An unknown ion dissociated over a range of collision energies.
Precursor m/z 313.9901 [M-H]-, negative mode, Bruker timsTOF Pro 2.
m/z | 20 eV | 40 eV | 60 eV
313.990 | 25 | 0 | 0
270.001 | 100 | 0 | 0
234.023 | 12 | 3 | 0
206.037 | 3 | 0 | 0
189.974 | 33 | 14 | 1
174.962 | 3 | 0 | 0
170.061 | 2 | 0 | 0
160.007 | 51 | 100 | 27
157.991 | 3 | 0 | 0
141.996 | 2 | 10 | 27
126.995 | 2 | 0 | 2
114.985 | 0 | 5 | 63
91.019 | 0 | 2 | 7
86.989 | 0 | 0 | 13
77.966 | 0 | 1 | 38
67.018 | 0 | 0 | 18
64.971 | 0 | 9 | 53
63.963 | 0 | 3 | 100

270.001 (C11H9ClNO3S-) rules the low-energy spectrum, and 63.963 (O2S-) rules the high-energy one.
{"fragments": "270.001 C11H9ClNO3S-, 234.023 C11H8NO3S-, 189.974 C6H5ClNO2S-, 160.007 C5H6NO3S-, 141.996 C5H4NO2S-, 77.966 NO2S-, 67.018 C4H3O-, 64.971 HO2S-", "formula": "C12H10ClNO5S", "name": "4-chloro-3-{[(furan-2-yl)methyl]sulfamoyl}benzoic acid", "smiles": "O=C(O)c1ccc(Cl)c(S(=O)(=O)NCc2ccco2)c1"}
